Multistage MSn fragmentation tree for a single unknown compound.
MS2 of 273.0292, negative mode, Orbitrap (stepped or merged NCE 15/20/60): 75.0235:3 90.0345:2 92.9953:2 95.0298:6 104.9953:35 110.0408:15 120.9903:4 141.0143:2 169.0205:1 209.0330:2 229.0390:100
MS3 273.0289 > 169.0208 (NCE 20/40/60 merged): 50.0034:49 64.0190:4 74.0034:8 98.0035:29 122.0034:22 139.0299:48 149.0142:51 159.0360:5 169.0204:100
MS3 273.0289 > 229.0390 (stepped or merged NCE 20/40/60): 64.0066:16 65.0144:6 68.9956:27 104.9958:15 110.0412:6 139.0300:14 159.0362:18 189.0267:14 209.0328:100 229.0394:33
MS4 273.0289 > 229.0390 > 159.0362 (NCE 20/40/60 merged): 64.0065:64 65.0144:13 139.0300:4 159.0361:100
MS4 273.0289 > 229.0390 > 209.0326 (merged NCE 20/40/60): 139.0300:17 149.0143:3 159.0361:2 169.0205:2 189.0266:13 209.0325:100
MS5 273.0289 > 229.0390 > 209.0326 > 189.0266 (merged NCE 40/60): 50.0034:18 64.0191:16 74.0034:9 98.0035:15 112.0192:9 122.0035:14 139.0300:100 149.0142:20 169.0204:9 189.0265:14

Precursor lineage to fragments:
C11H5F4N2O2- -(CH3F3O2)-> C10H2FN2-
C11H5F4N2O2- -(CO2)-> C10H5F4N2- -(CHF3)-> C9H4FN2-
C11H5F4N2O2- -(CO2)-> C10H5F4N2- -(FH)-> C10H4F3N2- -(FH)-> C10H3F2N2-
Question: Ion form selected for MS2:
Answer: [M-H]-
Question: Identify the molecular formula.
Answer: C11H6F4N2O2
Question: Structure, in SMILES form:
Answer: O=C(O)c1cnn(-c2ccccc2F)c1C(F)(F)F
